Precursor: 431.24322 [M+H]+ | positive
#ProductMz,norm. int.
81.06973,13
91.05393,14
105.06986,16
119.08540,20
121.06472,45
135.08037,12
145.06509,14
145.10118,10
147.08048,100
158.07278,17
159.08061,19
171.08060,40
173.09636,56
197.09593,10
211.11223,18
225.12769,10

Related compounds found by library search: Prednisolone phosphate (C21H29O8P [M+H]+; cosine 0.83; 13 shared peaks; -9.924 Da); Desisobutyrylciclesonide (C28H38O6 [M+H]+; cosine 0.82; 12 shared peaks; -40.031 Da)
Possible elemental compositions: C18H34N6O4S (-0.7 ppm), C25H34O6 (+0.9 ppm), C20H35ClN4O4 (+2.9 ppm), C15H35FN6O5S (-3.3 ppm), C15H36Cl2N8O2 (+4.9 ppm); 53 CHNOPSFCl formulas within 5 ppm
Identify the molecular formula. C25H34O6
Chemical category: Lipids and lipid-like molecules > Steroids and steroid derivatives > Hydroxysteroids
Putative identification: budesonide
Deduced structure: CCCC1OC2CC3C4CCC5=CC(=O)C=CC5(C)C4C(O)CC3(C)C2(C(=O)CO)O1
MS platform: Orbitrap ID-X
Energy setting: NCE 60%
